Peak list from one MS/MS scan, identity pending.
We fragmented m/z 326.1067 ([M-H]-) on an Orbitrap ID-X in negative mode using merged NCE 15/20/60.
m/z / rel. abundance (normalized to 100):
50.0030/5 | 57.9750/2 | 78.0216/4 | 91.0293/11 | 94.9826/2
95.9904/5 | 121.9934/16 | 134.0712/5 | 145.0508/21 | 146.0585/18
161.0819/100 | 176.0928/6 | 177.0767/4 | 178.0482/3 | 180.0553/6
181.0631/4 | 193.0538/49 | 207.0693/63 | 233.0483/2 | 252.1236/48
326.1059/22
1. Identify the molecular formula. C16H17N5OS
2. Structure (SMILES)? CC(C)c1nnc2ccc(SCC(=O)Nc3ccccc3)nn12
